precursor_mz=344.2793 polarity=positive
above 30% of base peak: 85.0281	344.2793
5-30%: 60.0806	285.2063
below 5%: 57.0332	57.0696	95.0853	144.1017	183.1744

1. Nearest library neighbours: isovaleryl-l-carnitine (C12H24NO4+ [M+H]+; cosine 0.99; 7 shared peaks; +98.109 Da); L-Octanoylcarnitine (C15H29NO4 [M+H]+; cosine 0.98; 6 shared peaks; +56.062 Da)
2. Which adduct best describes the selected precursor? [M]+
3. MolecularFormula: C19H38NO4+
4. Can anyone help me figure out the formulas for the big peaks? 285.2063 C16H29O4+, 183.1744 C12H23O+, 85.0281 C4H5O2+, 60.0806 C3H10N+, 57.0696 C4H9+, 57.0332 C3H5O+
5. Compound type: Fatty Acyls / Fatty acid esters
6. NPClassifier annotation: Fatty acids / Fatty esters / Fatty acyl carnitines
7. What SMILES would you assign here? CCCCCCCCCCCC(=O)OC(CC(=O)O)C[N+](C)(C)C
8. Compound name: Lauroylcarnitine
9. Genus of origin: Homo
10. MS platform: Orbitrap ID-X
11. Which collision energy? NCE 20/30/60 merged
